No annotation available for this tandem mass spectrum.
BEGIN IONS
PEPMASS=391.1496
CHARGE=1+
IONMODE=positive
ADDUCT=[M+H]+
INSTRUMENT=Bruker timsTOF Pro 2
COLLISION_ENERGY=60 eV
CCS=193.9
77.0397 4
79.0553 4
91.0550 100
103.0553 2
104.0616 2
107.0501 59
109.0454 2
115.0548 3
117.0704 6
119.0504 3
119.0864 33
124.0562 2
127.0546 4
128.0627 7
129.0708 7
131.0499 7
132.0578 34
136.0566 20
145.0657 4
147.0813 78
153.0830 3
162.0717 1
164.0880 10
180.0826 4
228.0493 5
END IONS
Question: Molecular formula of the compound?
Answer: C20H23FN2O3S
Question: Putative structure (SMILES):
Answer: O1CCCC(NCc2ccc(N3CCCS3(=O)=O)c(F)c2)c2ccccc21
